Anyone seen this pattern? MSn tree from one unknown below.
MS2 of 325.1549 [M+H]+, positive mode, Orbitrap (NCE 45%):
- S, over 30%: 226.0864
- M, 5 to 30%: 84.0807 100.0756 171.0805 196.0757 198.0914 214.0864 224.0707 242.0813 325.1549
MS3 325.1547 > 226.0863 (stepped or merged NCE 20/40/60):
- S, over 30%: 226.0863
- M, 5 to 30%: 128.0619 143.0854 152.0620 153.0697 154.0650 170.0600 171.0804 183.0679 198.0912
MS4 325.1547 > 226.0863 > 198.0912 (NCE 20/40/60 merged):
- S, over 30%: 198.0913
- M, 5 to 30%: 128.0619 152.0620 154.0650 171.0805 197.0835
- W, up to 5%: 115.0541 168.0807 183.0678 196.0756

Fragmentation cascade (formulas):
C19H21N2O3+ -(C5H9NO)-> C14H12NO2+ -(CO)-> C13H12NO+
Question: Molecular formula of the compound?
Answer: C19H20N2O3
Question: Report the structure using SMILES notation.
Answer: O=C(c1cncc(-c2ccc3c(c2)CCO3)c1)N1CCCC1CO
